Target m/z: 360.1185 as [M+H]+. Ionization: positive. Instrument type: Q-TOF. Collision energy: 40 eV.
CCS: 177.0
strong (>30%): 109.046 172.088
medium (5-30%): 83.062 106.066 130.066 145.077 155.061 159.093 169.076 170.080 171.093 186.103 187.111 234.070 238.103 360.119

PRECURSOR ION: C18H19FN3O2S+
FORMULA: C18H18FN3O2S
SMILES: Cc1nccn1-c1ccccc1CNS(=O)(=O)Cc1ccccc1F
NAME: 1-(2-fluorophenyl)-N-{[2-(2-methyl-1H-imidazol-1-yl)phenyl]methyl}methanesulfonamide
